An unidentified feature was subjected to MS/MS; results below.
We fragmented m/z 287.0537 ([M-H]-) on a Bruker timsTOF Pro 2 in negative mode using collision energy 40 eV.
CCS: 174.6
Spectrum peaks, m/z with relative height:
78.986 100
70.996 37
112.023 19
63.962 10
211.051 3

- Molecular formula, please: C11H16N2O3S2
- SMILES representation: Cc1nc(C)c(C(=O)NC2(C)CCS(=O)(=O)C2)s1
- Exam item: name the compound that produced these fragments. 2,4-dimethyl-N-(3-methyl-1,1-dioxo-1lambda6-thiolan-3-yl)-1,3-thiazole-5-carboxamide
